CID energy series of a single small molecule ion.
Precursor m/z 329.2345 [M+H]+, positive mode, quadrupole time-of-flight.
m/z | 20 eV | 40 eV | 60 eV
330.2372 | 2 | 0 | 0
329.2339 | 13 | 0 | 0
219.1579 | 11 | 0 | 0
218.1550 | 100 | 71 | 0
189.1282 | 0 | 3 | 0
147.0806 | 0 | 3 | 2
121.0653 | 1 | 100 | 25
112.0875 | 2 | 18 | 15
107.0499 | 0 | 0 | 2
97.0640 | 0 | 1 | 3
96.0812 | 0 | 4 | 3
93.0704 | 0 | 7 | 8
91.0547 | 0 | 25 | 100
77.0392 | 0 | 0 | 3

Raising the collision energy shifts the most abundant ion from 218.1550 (C14H20NO+) to 91.0547 (C7H7+).
fragments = 218.1550 C14H20NO+, 121.0653 C8H9O+, 112.0875 C5H10N3+, 91.0547 C7H7+
formula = C19H28N4O
smiles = CCc1nnc(CN2CC(C)CCC2c2ccccc2OC)n1C
